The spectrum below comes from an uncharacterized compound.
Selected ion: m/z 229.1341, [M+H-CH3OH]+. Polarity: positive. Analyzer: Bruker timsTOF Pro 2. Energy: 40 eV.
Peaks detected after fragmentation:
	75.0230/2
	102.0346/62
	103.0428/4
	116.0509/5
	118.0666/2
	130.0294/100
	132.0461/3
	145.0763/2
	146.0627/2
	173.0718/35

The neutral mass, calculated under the [M+H-CH3OH]+ assumption, is 229.1341 + 31.0189 = 260.1530 Da.
Neutral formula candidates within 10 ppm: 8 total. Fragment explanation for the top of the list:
C15H20N2O2 +2.2 ppm, 100%
C12H21FN2O3 -2.2 ppm, 1%
C13H25O3P -4.2 ppm, 0%
C10H20F4N2O +7.2 ppm, 62%
C8H17FN8O +8.1 ppm, 69%
Note: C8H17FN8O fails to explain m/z 132.0461, but C15H20N2O2 accounts for it as C8H6NO+.
We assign C15H20N2O2, which fits the MS/MS peaks best (+2.2 ppm; RDBE = 7).
What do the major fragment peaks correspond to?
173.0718 C10H9N2O+, loss of butene (C4H8)
132.0461 C8H6NO+, loss of C6H11N
130.0294 C8H4NO+, loss of C6H13N
103.0428 C7H5N+, loss of C7H12NO
102.0346 C7H4N+, loss of C7H13NO
Substructure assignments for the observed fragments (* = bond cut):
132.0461 *C(=O)c1cccc(C#N)c1
130.0294 *C(=O)c1cccc(C#N)c1
103.0428 *c1cccc(C#N)c1
102.0346 *c1cccc(C#N)c1
Correct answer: COCCN(CC(C)C)C(=O)c1cccc(C#N)c1 with formula C15H20N2O2
